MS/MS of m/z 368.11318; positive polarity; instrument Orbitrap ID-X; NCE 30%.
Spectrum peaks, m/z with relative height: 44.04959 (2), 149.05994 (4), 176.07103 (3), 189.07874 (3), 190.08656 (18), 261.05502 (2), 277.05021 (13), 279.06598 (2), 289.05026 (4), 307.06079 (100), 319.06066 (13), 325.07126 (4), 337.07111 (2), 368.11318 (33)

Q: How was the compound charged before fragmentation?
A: [M+H]+
Q: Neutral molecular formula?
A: C20H17NO6
Q: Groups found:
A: lactone; tertiary amine; benzene ring
Q: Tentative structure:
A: CN1CCc2cc3c(cc2C1C1OC(=O)c2c1ccc1c2OCO1)OCO3
Q: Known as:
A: bicuculline
